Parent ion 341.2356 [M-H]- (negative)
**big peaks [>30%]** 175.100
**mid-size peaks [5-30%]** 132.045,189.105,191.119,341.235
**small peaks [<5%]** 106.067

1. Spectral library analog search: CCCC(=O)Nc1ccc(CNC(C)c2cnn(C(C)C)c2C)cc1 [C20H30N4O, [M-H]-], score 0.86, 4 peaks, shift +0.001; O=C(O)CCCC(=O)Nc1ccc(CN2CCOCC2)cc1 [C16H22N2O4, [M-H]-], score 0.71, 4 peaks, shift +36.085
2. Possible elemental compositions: C18H35N2O2P (-2.2 ppm), C20H30N4O (+2.7 ppm), C19H35ClN2O (-2.7 ppm); 13 CHNOPSFCl formulas within 10 ppm
3. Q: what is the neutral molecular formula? C20H30N4O
4. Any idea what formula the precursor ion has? C20H29N4O-
5. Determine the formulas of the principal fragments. 191.119 C11H15N2O-; 189.105 C11H13N2O-; 132.045 C8H6NO-
6. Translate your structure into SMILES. Cc1c(C(C)NCc2ccc(NC(=O)C(C)C)cc2)cnn1C(C)C
7. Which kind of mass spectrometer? Bruker timsTOF Pro 2
8. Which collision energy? 40 eV
9. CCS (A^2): 186.8
